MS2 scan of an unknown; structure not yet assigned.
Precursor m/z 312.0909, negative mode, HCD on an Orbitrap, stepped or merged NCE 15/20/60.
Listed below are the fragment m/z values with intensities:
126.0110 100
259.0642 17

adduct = [M-H]-
formula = C17H16ClN3O
smiles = N#CCCN(Cc1ccccc1)C(=O)Nc1ccc(Cl)cc1
name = 1-benzyl-3-(4-chlorophenyl)-1-(2-cyanoethyl)urea
